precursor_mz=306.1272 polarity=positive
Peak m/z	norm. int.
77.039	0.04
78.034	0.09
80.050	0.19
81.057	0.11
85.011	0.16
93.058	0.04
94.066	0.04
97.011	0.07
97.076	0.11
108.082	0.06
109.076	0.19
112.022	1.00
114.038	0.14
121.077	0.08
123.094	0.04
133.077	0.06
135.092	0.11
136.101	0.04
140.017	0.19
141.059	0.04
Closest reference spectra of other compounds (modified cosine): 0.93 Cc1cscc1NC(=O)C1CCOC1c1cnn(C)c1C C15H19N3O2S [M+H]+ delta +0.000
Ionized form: [M+NH4]+
Candidate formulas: C15H16N2O2S (+0.4 ppm), C7H20N4O4S2 (+2.7 ppm), C17H17ClO2 (+5.8 ppm), C15H13FN2O3 (+8.2 ppm), C7H12F4N6O2 (-8.4 ppm); 44 CHNOPSFCl formulas within 10 ppm
Formula: C15H16N2O2S
Key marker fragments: 77.039 = phenyl
SMILES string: Cc1cc(O)ccc1NC(=O)CCSc1ccccn1
MS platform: Bruker timsTOF Pro 2
CE: 60 eV
Collision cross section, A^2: 176.6
